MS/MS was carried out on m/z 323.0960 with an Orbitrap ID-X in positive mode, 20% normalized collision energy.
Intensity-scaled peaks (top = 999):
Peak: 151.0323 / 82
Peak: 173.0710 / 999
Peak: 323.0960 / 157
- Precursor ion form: [M+H]+
- Which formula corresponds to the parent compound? C17H14N4OS
